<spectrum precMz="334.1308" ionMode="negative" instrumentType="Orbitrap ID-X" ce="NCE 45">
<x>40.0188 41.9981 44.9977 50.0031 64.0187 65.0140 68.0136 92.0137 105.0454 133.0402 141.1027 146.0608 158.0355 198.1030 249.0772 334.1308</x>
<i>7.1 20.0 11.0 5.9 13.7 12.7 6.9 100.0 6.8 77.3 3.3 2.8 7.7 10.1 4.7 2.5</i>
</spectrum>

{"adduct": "[M-H]-", "candidate_formulas": "C18H17N5O2 (-0.4 ppm), C11H22F4N3O2P (-1.5 ppm), C12H22ClF4N3O (-2.0 ppm), C13H18ClN9 (+2.1 ppm), C12H23Cl2N7 (-3.3 ppm); 24 CHNOPSFCl formulas within 5 ppm", "formula": "C18H17N5O2", "fragments": "133.0402 C7H5N2O-, 65.0140 C3HN2-, 41.9981 CNO-", "diagnostic_ions": "41.9981 = cyanate", "groups": "amide; benzene ring; furan; pyrazole", "smiles": "CC(C)n1ncc2ccc(NC(=O)c3cc(-c4ccco4)[nH]n3)cc21", "name": "5-(furan-2-yl)-N-[1-(propan-2-yl)-1H-indazol-6-yl]-1H-pyrazole-3-carboxamide"}
